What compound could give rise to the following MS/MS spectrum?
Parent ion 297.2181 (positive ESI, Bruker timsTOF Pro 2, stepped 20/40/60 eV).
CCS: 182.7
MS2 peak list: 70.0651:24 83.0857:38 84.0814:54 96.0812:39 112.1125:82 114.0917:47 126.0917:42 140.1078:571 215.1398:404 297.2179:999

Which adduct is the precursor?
[M+H]+
If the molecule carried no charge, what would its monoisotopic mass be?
296.2100
Molecular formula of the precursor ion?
C16H29N2O3+
For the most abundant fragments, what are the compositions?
215.1398 C10H19N2O3+; 140.1078 C8H14NO+; 114.0917 C6H12NO+; 112.1125 C7H14N+; 84.0814 C5H10N+
Which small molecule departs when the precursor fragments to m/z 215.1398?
C6H10
Do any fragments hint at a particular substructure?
70.0651 = pyrrolinium (proline/pyrrolidine immonium)
Formula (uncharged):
C16H28N2O3
Unsaturation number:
4
Present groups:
amide, tertiary amine, morpholine, pyrrolidine
Molecular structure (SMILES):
O=C(COC1CCCCC1)NCC1CN2CCCC2CO1
Name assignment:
2-(cyclohexyloxy)-N-({hexahydro-1H-pyrrolo[2,1-c][1,4]oxazin-3-yl}methyl)acetamide
